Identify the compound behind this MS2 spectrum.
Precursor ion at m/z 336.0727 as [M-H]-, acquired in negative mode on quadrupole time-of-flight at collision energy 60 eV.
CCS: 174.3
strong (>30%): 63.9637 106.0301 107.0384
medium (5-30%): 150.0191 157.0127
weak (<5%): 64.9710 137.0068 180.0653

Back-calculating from [M-H]-, 336.0727 + 1.0073 yields a neutral mass of 337.0800 Da.
Of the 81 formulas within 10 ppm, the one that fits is C13H17F2NO5S (+1.3 ppm, RDBE 5).
Main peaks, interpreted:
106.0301 C6H4NO-, loss of C7H12F2O4S
64.9710 HO2S-, loss of C13H15F2NO3
63.9637 O2S-, loss of C13H16F2NO3
Substructure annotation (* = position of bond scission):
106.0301 *Nc1ccc(*)cc1O
The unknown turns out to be ethyl 4-(3,3-difluorobutanesulfonamido)-3-hydroxybenzoate; its formula is C13H17F2NO5S and its SMILES is CCOC(=O)c1ccc(NS(=O)(=O)CCC(C)(F)F)c(O)c1.
